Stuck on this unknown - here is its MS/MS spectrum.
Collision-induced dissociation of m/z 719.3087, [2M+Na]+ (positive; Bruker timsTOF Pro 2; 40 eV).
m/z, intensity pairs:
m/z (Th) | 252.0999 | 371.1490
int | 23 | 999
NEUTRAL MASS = 348.1586
PRECURSOR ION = C40H40N8NaO4+
FRAGMENTS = 371.1490 C20H20N4NaO2+
FORMULA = C20H20N4O2
RDBE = 13
GROUPS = amide, benzene ring, pyridine
SMILES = Cc1cccc(C2CC2C(=O)N(C)Cc2nc(-c3cccnc3)no2)c1
